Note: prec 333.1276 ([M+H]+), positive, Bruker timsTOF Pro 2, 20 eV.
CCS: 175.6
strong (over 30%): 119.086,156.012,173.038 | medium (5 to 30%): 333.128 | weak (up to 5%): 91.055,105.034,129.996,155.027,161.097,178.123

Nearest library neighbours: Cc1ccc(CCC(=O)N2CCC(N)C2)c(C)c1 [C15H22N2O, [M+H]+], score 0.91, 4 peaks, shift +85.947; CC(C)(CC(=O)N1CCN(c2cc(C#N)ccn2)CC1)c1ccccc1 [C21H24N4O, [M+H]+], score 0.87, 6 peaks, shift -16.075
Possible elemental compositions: C25H16O (+0.6 ppm), C15H14F2N6O (+1.8 ppm), C17H20N2O3S (+2.6 ppm), C10H17FN8O2S (+7.2 ppm); 75 CHNOPSFCl formulas within 10 ppm
Which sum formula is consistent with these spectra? C17H20N2O3S
Write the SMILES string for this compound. CC(NC(=O)CC(C)(C)c1ccccc1)c1ncc(C(=O)O)s1
